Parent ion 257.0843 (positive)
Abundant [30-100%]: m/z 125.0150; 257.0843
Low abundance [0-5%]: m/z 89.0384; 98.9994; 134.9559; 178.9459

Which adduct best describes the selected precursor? [M+H]+
State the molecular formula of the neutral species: C15H13ClN2
Composition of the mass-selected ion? C15H14ClN2+
Main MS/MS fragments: 125.0150 C7H6Cl+; 89.0384 C7H5+
Identify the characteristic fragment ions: 125.0150 = chlorobenzyl
What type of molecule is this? Benzimidazoles
Putative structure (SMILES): Cc1nc2ccccc2n1Cc1ccc(Cl)cc1
State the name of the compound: Chlormidazole
MS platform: Orbitrap ID-X
CE: stepped or merged NCE 20/30/60
